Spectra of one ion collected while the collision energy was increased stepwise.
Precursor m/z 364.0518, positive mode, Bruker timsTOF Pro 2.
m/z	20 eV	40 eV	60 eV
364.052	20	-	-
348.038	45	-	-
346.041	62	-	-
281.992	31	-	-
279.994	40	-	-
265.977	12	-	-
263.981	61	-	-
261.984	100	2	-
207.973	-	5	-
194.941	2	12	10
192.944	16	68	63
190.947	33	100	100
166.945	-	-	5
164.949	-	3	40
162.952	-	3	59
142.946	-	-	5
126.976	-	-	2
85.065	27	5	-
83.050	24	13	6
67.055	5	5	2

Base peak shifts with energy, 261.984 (C10H7Cl2FNO2+) first, then 190.947 (C7H2Cl2FO+) at the top of the ramp.
1. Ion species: [M+H]+
2. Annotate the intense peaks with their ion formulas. 346.041 C15H15Cl2FNO3+; 279.994 C10H9Cl2FNO3+; 261.984 C10H7Cl2FNO2+; 190.947 C7H2Cl2FO+; 162.952 C6H2Cl2F+; 85.065 C5H9O+; 83.050 C5H7O+
3. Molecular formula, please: C15H16Cl2FNO4
4. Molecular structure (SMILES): O=C(O)CCN(C(=O)c1cc(F)c(Cl)cc1Cl)C1CCOCC1
